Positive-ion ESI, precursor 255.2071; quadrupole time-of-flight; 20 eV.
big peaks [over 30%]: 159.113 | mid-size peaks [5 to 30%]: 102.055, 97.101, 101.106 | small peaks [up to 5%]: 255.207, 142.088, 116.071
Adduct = [M+H]+
Neutral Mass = 254.1994
Formula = C14H26N2O2
Rdbe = 3
Groups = amide, secondary amine, piperazine
Smiles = CC1CCCC(OCC(=O)N2CCNCC2C)C1
